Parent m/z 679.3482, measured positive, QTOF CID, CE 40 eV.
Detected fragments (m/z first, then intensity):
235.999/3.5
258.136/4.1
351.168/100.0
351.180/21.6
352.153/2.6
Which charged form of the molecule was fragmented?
[2M+Na]+
Mass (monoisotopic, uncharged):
328.1787
Which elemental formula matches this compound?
C19H24N2O3
Major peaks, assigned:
351.168 C19H24N2NaO3+
